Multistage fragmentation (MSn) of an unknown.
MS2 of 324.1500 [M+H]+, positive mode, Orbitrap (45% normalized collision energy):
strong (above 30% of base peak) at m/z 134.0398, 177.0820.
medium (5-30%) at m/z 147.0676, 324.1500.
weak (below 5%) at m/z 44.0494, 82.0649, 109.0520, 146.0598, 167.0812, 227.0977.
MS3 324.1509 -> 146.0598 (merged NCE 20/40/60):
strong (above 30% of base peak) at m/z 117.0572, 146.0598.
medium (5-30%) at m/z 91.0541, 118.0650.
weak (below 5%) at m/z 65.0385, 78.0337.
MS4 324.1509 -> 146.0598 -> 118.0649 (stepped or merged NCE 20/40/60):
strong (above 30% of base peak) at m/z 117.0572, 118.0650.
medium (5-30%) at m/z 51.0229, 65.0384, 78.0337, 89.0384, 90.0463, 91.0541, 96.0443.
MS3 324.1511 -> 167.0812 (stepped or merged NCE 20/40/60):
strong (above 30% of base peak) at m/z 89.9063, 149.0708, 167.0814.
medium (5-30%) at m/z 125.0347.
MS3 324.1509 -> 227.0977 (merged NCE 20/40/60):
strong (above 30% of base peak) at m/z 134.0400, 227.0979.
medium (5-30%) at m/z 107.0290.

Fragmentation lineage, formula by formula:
C19H19FN3O+ -(C10H11FN2)-> C9H8NO+ -(CO)-> C8H8N+
C19H19FN3O+ -(C5H7NO)-> C14H12FN2+
1. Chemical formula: C19H18FN3O
2. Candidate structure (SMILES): N#Cc1ccc(CN2CC3CC(C2)c2cccc(=O)n2C3)c(F)c1
